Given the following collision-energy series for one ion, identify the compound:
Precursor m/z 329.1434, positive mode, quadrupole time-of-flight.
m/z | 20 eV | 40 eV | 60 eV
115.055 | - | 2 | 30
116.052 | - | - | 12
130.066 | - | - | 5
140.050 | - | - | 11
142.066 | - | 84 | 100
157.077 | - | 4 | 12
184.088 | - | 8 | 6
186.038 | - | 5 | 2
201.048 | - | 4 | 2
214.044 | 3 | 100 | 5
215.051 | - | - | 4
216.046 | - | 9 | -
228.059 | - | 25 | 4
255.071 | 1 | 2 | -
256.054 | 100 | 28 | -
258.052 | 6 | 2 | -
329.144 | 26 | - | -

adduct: [M+H]+
fragments: 256.054 C13H10N3OS+; 228.059 C12H10N3S+; 214.044 C11H8N3S+; 116.052 C5H10NS+
formula: C17H20N4OS
name: N-(butan-2-yl)-2-({5-methyl-[1,2,4]triazolo[4,3-a]quinolin-1-yl}sulfanyl)acetamide
smiles: CCC(C)NC(=O)CSc1nnc2cc(C)c3ccccc3n12
